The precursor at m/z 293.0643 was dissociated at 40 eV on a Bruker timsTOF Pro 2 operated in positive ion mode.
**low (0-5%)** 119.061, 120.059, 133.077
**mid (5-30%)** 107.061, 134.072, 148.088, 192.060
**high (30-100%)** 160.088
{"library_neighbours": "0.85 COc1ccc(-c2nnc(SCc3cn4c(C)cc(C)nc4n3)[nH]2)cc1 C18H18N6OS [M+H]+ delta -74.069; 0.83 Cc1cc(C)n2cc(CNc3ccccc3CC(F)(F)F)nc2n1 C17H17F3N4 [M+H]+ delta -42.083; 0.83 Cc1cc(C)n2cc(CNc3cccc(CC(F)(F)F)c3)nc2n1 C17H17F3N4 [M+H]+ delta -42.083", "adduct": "[M+H]+", "neutral_mass": "292.0565", "formula": "C11H12N6S2", "smiles": "S(Cc1cn2c(C)cc(C)nc2n1)c1nnc(N)s1"}
